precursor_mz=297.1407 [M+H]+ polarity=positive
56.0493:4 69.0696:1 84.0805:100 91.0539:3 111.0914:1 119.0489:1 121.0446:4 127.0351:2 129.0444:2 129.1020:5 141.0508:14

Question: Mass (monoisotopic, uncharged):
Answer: 296.1336
Question: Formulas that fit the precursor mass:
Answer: C15H18F2N2O2 (-0.7 ppm), C10H19ClF2N6 (+2.2 ppm), C12H25ClN2O2S (+3.0 ppm), C18H17FN2O (+3.1 ppm), C11H25N2O3PS (+3.6 ppm); 16 CHNOPSFCl formulas within 5 ppm
Question: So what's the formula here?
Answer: C15H18F2N2O2
Question: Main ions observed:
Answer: 141.0508 C8H7F2+; 129.1020 C6H13N2O+; 121.0446 C8H6F+; 84.0805 C5H10N+; 56.0493 C3H6N+
Question: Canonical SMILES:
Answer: O=C(CCc1cccc(F)c1F)NC1CCCCNC1=O
Question: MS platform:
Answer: Orbitrap ID-X
Question: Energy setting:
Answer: 60% (normalized)
